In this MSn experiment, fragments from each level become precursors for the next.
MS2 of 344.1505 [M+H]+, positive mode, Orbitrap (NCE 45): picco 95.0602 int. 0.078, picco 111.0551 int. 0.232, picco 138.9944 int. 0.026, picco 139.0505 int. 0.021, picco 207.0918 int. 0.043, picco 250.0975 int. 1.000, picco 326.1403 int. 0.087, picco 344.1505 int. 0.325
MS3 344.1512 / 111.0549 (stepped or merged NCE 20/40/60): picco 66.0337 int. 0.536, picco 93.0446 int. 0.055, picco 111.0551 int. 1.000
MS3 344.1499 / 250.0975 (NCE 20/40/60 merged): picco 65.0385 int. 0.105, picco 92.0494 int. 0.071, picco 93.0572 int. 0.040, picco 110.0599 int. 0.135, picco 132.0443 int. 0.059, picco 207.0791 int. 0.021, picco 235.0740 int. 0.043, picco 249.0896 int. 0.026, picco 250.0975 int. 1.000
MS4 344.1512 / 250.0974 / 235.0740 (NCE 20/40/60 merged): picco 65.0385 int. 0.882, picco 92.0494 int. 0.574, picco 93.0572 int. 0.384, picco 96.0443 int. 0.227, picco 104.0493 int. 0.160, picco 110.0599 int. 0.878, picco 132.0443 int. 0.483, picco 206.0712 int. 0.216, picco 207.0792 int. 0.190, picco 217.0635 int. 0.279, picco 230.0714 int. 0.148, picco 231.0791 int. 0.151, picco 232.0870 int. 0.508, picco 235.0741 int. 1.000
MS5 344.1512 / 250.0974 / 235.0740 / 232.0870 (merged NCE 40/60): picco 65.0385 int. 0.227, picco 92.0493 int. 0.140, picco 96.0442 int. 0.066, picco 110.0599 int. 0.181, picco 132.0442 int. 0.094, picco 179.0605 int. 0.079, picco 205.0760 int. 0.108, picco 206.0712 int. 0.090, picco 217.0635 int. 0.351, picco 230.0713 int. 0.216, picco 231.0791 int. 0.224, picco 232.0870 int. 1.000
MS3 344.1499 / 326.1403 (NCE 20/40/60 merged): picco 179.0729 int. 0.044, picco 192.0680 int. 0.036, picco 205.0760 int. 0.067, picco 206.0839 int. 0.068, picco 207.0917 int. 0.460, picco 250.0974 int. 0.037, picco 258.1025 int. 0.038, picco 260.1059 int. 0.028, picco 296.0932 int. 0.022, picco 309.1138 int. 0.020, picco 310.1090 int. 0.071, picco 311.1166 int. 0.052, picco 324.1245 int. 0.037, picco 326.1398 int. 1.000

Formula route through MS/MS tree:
C20H18N5O+, minus C5H6N2 gives C15H12N3O+, minus CH3 gives C14H9N3O+
C20H18N5O+, minus H2O gives C20H16N5+
MolecularFormula:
C20H17N5O
Compound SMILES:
Cc1cncc(C(=O)Nc2cccc(-c3cn4cccc(C)c4n3)c2)n1
